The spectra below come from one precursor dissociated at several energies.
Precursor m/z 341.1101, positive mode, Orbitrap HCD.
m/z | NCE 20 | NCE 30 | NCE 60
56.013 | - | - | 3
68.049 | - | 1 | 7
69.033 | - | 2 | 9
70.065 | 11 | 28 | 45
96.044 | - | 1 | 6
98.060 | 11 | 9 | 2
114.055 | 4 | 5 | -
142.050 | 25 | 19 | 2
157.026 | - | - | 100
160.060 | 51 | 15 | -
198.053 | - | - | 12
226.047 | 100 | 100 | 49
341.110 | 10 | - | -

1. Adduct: [M+H]+
2. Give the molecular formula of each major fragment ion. 226.047 C11H7F3NO+, 198.053 C10H7F3N+, 142.050 C6H8NO3+, 98.060 C5H8NO+, 70.065 C4H8N+
3. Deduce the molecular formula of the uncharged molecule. C16H15F3N2O3
4. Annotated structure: C(=O)(c1cc2cc(C(F)(F)F)ccc2n1C)N1CCC(C(=O)O)C1
